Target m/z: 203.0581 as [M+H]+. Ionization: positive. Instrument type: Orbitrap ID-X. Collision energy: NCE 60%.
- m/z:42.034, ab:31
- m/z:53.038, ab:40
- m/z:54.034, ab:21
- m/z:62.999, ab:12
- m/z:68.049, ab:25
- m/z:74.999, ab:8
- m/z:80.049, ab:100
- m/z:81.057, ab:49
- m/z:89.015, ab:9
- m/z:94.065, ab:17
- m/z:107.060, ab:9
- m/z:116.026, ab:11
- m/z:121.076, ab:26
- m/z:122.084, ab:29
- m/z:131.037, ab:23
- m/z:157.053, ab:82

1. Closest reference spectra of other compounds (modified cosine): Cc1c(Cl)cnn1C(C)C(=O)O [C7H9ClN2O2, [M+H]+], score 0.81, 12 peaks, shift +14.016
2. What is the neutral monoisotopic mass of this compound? 202.0509
3. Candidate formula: C8H11ClN2O2
4. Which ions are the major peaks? 157.053 C7H10ClN2+, 131.037 C5H8ClN2+, 122.084 C7H10N2+, 121.076 C7H9N2+, 80.049 C5H6N+
5. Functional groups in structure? carboxylic acid, pyrazole, aryl chloride
6. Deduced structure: Cc1nn(C(C)C(=O)O)c(C)c1Cl
